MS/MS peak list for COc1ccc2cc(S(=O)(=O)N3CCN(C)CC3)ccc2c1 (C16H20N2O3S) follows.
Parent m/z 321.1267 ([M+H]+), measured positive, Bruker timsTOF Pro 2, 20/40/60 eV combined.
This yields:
70.0655 2
99.0924 17
100.1001 18
114.0473 7
127.0550 3
128.0625 4
142.0421 16
145.0656 6
157.0654 36
173.0603 9
221.0273 7
321.1272 100
Collision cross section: 176.4
